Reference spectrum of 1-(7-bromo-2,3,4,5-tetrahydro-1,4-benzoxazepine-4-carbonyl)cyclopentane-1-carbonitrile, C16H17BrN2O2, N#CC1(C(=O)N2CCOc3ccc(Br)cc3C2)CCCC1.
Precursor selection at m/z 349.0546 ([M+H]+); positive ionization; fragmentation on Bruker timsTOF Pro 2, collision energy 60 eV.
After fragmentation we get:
- tall [30-100%]: 67.054 [C5H7+],94.065 [C6H8N+],165.102 [C9H13N2O+]
- medium [5-30%]: 65.039 [C5H5+],80.013 [C4H2NO+],123.056 [C6H7N2O+],138.091 [C8H12NO+]
Ion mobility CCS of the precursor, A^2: 173.4
